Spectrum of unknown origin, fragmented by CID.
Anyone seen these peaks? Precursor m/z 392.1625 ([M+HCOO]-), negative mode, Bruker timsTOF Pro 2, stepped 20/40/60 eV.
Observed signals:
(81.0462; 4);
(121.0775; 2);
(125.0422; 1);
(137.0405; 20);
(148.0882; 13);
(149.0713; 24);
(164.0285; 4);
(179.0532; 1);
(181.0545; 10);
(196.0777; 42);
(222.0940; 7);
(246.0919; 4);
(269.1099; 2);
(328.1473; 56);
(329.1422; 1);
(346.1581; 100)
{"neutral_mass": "347.1645", "fragments": "346.1581 C18H21FN3O3-, 328.1473 C18H19FN3O2-, 196.0777 C10H11FNO2-, 149.0713 C8H9N2O-, 137.0405 C8H6FO-", "formula": "C18H22FN3O3", "smiles": "COc1ccc(CCC(=O)NC2CC(O)C2n2cc(C)cn2)cc1F"}
